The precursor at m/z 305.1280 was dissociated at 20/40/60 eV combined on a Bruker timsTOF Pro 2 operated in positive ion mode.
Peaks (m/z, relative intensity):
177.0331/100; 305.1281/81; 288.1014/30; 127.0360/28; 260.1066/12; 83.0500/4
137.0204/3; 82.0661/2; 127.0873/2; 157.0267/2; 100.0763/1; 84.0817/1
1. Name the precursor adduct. [M+H]+
2. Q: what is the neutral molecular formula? C14H16F4N2O
3. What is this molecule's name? (3S,4S)-1-{[2-fluoro-5-(trifluoromethyl)phenyl]methyl}-4-methylpyrrolidine-3-carboxamide
4. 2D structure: CC1CN(Cc2cc(C(F)(F)F)ccc2F)CC1C(N)=O
